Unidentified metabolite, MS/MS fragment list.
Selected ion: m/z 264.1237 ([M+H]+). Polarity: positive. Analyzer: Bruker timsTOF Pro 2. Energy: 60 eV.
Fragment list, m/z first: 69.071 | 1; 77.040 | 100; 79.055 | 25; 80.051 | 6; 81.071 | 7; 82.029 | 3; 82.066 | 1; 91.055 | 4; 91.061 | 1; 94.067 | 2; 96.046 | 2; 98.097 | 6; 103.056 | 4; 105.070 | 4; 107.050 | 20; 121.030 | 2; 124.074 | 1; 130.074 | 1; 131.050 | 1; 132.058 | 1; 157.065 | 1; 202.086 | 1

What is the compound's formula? C14H17NO4
Which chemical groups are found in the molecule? carboxylic acid, amide, benzene ring, piperidine
Enter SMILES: O=C(O)C(=O)N1CCCC(COc2ccccc2)C1
